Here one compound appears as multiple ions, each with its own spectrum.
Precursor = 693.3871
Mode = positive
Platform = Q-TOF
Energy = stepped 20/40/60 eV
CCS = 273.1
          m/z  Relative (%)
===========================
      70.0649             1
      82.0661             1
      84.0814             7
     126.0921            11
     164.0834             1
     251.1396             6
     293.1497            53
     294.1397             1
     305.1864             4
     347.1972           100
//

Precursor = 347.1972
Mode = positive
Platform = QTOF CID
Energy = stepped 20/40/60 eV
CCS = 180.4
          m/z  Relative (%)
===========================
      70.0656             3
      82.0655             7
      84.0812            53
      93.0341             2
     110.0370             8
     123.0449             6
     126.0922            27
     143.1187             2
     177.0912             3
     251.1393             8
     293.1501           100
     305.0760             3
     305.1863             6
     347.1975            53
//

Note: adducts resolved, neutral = 346.1899 from 693.3871 as [2M+H]+, 346.1899 from 347.1972 as [M+H]+.
Top-ranked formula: C19H26N2O4. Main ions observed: from the [M+H]+ precursor, 293.1501 C15H21N2O4+, 251.1393 C13H19N2O3+, 126.0922 C7H12NO+, 110.0370 C6H6O2+, 84.0812 C5H10N+. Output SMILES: c1cc(OCC2CC2)ccc1OCC(=O)NC1CCN(C(C)=O)CC1.
